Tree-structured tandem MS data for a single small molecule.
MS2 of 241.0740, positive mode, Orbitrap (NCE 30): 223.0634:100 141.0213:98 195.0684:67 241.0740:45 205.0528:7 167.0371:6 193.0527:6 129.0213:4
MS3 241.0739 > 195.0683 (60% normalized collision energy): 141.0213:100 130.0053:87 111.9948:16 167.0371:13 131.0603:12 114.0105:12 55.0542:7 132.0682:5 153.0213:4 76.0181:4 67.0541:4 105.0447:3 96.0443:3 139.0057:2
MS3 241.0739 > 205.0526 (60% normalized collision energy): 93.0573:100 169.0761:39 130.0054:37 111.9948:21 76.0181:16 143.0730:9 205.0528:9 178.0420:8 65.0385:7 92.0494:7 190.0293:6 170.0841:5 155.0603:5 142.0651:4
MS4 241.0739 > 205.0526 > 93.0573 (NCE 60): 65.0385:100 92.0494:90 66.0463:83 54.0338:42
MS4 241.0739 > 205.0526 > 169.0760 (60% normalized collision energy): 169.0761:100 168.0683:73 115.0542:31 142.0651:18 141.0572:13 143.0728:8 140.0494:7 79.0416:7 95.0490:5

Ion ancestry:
C11H14ClN2O2+ -(CH2O2)-> C10H12ClN2+
C11H14ClN2O2+ -(H4O2)-> C11H10ClN2+ -(C5H3ClN)-> C6H7N+
C11H14ClN2O2+ -(H4O2)-> C11H10ClN2+ -(ClH)-> C11H9N2+
{"adduct": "[M+H]+", "formula": "C11H13ClN2O2", "smiles": "n1cc(Cl)ccc1N1CCC(C(=O)O)CC1"}
